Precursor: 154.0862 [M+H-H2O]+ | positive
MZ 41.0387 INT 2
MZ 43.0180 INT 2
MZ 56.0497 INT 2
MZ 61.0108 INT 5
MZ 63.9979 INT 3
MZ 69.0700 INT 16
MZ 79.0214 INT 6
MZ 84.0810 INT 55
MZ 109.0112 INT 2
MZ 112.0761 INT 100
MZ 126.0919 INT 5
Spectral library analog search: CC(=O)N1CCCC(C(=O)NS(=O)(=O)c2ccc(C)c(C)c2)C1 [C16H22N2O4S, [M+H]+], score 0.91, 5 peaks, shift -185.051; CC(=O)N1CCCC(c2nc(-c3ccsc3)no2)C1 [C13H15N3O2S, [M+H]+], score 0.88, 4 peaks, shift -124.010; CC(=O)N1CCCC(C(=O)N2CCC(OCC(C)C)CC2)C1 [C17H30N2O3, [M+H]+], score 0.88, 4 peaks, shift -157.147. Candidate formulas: C8H13NO3 (-0.3 ppm). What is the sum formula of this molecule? C8H13NO3. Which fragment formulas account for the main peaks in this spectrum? 112.0761 C6H10NO+, 84.0810 C5H10N+, 69.0700 C5H9+. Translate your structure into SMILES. CC(=O)N1CCCC(C(=O)O)C1. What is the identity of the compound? 1-acetylpiperidine-3-carboxylic acid. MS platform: Orbitrap ID-X. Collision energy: NCE 30%.
